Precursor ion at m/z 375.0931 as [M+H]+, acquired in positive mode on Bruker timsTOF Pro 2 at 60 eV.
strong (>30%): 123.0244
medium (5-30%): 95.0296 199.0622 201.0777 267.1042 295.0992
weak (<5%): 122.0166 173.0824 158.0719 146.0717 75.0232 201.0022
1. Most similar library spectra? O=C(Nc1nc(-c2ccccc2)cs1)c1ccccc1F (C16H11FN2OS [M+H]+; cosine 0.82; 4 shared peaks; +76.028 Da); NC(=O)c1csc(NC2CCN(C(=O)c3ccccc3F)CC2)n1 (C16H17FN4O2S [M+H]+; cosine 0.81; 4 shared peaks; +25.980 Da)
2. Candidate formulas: C12H18F4N4OS2 (0.0 ppm), C17H15FN4O3S (+2.5 ppm), C15H17F3N4S2 (+3.1 ppm), C15H15N6O4P (-9.1 ppm); 153 CHNOPSFCl formulas within 10 ppm
3. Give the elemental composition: C17H15FN4O3S
4. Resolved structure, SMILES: Cn1cnnc1-c1cccc(NC(=O)c2cc(S(C)(=O)=O)ccc2F)c1
